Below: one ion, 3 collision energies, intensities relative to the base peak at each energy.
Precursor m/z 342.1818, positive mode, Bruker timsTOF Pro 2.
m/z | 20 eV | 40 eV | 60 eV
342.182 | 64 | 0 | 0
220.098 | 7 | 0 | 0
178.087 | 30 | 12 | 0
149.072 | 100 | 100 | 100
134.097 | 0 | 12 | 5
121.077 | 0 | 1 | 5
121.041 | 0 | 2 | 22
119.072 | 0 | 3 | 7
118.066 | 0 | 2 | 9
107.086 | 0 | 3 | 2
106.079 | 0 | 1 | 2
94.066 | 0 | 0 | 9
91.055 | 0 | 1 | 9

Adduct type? [M+H]+
Product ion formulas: 178.087 C10H12NO2+; 149.072 C8H9N2O+; 134.097 C9H12N+; 121.041 C6H5N2O+
Suggest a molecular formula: C19H23N3O3
What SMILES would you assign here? COC(=O)CCN(C(=O)c1cnn2c1CCCC2)c1ccccc1C
